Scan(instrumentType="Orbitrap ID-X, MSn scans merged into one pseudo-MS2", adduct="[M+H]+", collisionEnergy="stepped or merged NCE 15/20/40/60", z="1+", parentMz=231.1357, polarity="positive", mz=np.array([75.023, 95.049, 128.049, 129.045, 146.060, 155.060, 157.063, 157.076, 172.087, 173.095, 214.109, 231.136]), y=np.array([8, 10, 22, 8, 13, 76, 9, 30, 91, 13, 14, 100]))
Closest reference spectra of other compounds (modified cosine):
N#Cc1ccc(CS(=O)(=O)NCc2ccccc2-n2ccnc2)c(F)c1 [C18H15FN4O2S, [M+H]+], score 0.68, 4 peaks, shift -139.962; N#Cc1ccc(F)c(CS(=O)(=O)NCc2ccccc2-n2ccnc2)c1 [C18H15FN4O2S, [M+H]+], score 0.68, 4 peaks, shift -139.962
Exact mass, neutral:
230.1280
Chemical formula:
C11H14N6
Ion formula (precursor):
C11H15N6+
Formula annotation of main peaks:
172.087 C10H10N3+, 157.076 C10H9N2+, 155.060 C10H7N2+
Lost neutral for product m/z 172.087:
CH5N3
Canonical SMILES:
N=C(N)c1cccc2c1CCC2=NN=C(N)N
Name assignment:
Sardomozide
